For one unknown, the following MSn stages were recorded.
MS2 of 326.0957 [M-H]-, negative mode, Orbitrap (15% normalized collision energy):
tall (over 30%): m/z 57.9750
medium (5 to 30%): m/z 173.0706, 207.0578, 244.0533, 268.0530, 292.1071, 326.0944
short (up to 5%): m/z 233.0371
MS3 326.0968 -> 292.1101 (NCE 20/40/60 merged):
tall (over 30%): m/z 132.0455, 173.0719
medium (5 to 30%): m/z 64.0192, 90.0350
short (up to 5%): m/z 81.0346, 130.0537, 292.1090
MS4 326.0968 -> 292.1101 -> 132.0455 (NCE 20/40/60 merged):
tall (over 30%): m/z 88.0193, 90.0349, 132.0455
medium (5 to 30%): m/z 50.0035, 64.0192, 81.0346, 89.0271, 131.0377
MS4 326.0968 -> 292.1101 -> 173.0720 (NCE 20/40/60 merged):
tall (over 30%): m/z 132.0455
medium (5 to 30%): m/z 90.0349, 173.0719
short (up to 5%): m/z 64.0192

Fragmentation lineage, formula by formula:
C17H16N3O2S- -(H2S)-> C17H14N3O2- -(C7H5NO)-> C10H9N2O-
Predicted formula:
C17H17N3O2S
Structure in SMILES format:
CC1=C(C(=O)Nc2ccccc2)C(c2ccc(C)o2)NC(=S)N1
Identity:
6-methyl-4-(5-methyl-2-furyl)-N-phenyl-2-thioxo-1,2,3,4-tetrahydro-5-pyrimidinecarboxamide
